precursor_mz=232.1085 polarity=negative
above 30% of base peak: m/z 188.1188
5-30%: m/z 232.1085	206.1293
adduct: [M-H]-
formula: C12H15N3O2
precursor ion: C12H14N3O2-
fragments: 188.1188 C11H14N3-
neutral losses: CO2 (carbon dioxide) to 188.1188
rdbe: 7
groups: carboxylic acid; pyridine; pyrazole
smiles: Cn1nc(C(C)(C)C)c2cc(C(=O)O)cnc21
instrument: Orbitrap ID-X
collision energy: 30% (normalized)
